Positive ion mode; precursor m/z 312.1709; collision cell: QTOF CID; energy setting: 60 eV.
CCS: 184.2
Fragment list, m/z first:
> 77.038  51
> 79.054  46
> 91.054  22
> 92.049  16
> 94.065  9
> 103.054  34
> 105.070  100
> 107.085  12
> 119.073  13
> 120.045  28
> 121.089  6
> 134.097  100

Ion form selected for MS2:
[M+H]+
Anyone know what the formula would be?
C18H21N3O2
Q: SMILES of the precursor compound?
CNC(=O)c1ccc(NC(=O)CNc2cccc(C)c2C)cc1
